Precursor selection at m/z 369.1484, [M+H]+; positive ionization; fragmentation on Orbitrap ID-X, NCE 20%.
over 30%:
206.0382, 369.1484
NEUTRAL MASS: 368.1419
CANDIDATE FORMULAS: C18H20N6OS (-2.2 ppm), C20H23F3OS (-2.8 ppm), C15H29O6PS (-3.0 ppm), C10H19ClF2N10O (+3.1 ppm), C11H25N6O4PS (+4.2 ppm); 47 CHNOPSFCl formulas within 5 ppm
FORMULA: C18H20N6OS
SMILES: n1cccc(C2CNCCN2C(=O)c2sc(-c3cnn(C)c3)nc2C)c1
